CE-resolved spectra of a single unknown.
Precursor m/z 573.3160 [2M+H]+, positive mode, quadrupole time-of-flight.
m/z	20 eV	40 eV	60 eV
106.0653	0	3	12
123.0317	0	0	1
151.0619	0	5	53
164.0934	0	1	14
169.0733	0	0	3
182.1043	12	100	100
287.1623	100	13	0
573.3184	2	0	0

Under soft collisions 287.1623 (C14H19N6O+) leads; under hard collisions 182.1043 (C7H12N5O+) leads.
Note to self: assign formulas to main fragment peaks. 287.1623 C14H19N6O+; 182.1043 C7H12N5O+; 164.0934 C7H10N5+; 151.0619 C6H7N4O+; 106.0653 C7H8N+. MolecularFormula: C14H18N6O. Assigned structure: CC(c1cccnc1)N(C)C(=O)c1nc2n(n1)CCCN2.
